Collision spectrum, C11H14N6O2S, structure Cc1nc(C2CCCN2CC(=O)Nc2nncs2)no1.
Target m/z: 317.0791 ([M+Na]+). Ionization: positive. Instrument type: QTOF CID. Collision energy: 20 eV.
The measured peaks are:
- BIG PEAKS, over 30%: 233.0472 [C8H10N4NaOS+]	211.0652 [C8H11N4OS+]
- MID-SIZE PEAKS, 5 to 30%: 110.0602 [C6H8NO+]	317.0804 [C11H14N6NaO2S+]	82.0652 [C5H8N+]
- SMALL PEAKS, up to 5%: 234.0449	248.0219
Collision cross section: 252.3
